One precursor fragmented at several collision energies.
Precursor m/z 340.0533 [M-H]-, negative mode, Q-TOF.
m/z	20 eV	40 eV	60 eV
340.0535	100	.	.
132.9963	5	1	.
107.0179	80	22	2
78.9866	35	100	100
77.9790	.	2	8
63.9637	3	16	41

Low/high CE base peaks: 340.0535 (C14H15ClN3O3S-) / 78.9866 (CH3O2S-).
Fragments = 107.0179 C3H7O2S-; 78.9866 CH3O2S-; 63.9637 O2S-
Formula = C14H16ClN3O3S
Smiles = CCS(=O)(=O)CC(=O)Nc1cc(C)nn1-c1cccc(Cl)c1
